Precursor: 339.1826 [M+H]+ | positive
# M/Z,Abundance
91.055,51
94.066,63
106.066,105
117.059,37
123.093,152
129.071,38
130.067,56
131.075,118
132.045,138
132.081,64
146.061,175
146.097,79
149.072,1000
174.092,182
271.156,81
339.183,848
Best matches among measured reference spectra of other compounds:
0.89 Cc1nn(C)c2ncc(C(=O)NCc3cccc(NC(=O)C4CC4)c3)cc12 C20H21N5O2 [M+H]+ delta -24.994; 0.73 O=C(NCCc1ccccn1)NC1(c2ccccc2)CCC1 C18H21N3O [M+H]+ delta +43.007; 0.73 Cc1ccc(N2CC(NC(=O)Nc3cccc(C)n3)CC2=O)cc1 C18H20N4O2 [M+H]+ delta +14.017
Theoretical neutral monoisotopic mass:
338.1743
Formula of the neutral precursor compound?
C19H22N4O2
In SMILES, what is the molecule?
CN(C)c1ccc(C(=O)NCc2cccc(NC(=O)C3CC3)c2)cn1
Instrument:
Bruker timsTOF Pro 2
Which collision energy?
20/40/60 eV combined
